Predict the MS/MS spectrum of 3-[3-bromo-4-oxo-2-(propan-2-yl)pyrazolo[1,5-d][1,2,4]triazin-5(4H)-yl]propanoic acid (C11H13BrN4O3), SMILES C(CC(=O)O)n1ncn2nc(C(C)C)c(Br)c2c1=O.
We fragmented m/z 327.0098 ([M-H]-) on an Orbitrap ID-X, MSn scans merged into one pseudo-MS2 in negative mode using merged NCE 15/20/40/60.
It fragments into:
**over 30%** 78.9189 [Br-], 211.9826, 254.9884 [C8H8BrN4O-]
**5 to 30%** 89.0271, 195.9515, 196.9594
**up to 5%** 88.0192, 117.0334, 118.0412, 142.9250
